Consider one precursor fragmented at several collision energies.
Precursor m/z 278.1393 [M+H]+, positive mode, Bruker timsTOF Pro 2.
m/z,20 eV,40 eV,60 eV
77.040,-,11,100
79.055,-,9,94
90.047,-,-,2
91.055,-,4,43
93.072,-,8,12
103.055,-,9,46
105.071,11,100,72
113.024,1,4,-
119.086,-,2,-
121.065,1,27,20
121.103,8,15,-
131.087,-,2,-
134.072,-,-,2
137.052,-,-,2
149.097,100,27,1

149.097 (C10H13O+) is most intense at low collision energy but is overtaken by 77.040 (C6H5+) at high collision energy.
Formula	C15H19NO4
Smiles	CCOc1cc(C)ccc1CNC(=O)C1CC1C(=O)O
